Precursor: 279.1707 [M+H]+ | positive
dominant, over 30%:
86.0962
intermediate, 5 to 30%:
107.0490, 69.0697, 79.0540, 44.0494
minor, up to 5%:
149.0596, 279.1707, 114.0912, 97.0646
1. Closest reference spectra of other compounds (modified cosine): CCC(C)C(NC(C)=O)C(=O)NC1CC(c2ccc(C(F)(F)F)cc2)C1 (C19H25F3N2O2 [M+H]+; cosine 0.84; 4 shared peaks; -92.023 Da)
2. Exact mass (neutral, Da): 278.1630
3. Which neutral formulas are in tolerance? C8H22N8OS (-1.1 ppm), C15H22N2O3 (+1.4 ppm), C13H24F2N2S (+2.1 ppm); 6 CHNOPSFCl formulas within 5 ppm
4. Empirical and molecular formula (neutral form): C15H22N2O3
5. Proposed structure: CCC(N)(CC)C(=O)NC(CC(=O)O)c1ccccc1
6. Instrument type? Orbitrap ID-X
7. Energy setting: merged NCE 20/30/60
